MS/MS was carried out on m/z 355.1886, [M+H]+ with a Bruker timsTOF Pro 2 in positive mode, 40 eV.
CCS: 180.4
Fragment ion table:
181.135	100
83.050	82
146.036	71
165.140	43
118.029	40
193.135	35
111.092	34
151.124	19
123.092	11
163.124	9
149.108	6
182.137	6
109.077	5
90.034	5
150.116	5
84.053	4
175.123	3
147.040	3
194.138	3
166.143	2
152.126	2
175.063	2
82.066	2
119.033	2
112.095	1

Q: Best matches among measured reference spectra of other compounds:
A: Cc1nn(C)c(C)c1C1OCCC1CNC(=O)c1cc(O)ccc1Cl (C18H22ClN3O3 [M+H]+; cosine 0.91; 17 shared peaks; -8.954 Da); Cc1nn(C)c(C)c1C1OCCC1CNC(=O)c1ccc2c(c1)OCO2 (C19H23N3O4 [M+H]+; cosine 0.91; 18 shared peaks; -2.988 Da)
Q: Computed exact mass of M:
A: 354.1804
Q: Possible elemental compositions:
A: C16H35O2PS2 (-0.8 ppm), C18H22N6O2 (+2.5 ppm), C12H24F2N6O4 (-3.9 ppm), C13H20F2N10 (-7.7 ppm), C26H23F (+8.3 ppm); 50 CHNOPSFCl formulas within 10 ppm
Q: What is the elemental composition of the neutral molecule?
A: C18H22N6O2
Q: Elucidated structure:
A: Cc1nn(C)c(C)c1C1OCCC1CNC(=O)c1ccc2[nH]nnc2c1
Q: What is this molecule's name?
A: N-{[(2S,3R)-2-(1,3,5-trimethyl-1H-pyrazol-4-yl)oxolan-3-yl]methyl}-1H-1,2,3-benzotriazole-5-carboxamide
